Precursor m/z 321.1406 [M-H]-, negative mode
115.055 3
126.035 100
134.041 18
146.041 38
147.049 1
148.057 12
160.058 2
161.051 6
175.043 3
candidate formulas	C20H19FN2O (-0.8 ppm), C7H18F4N8O2 (-3.1 ppm), C12H26N4O2S2 (-5.7 ppm); 37 CHNOPSFCl formulas within 10 ppm
formula	C20H19FN2O
rdbe	12
smiles	O=C(Cc1c[nH]c2ccc(F)cc12)NCC1(c2ccccc2)CC1
instrument	Bruker timsTOF Pro 2
collision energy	60 eV
ccs	184.1
